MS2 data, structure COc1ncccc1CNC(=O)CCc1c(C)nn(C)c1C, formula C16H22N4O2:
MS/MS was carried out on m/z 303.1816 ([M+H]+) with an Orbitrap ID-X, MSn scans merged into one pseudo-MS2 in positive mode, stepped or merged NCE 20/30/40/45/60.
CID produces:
53.0385 2
55.0177 2 C3H3O+
56.0494 14 C3H6N+
65.0384 7
92.0493 7 C6H6N+
94.0649 13 C6H8N+
108.0441 4 C6H6NO+
110.0598 73 C6H8NO+
111.0915 3 C6H11N2+
122.0598 65 C7H8NO+
123.0914 97 C7H11N2+
139.0865 4 C7H11N2O+
165.1022 14 C9H13N2O+
303.1815 100 C16H23N4O2+
